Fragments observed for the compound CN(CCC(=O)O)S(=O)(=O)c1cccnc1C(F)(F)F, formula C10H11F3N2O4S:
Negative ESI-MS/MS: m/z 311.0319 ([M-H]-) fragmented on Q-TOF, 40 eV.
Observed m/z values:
peak_list = {135.0354: 0.91, 141.9981: 0.09, 146.0227: (1.00, "C6H3F3N-"), 175.0489: 0.67, 239.0098: 0.66, 240.0236: 0.05}
Ion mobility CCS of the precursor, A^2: 166.0
